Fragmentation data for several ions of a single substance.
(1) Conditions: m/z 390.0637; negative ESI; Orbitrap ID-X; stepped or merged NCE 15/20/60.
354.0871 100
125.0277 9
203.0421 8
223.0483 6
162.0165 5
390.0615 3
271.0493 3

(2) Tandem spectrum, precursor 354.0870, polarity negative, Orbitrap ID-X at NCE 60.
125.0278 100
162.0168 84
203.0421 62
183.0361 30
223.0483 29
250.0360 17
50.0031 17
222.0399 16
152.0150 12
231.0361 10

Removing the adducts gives 355.0943 from 390.0637 as [M+Cl]-; 355.0943 from 354.0870 as [M-H]-.
formula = C16H13F4N3O2
fragments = from the [M-H]- precursor, 250.0360 C12H5F3N2O-, 223.0483 C11H6F3N2-, 183.0361 C11H4FN2-, 162.0168 C6H3F3NO-, 125.0278 C6H4FNO-
smiles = NC1(C(=O)Nc2ccc(Oc3ccc(C(F)(F)F)cn3)c(F)c2)CC1
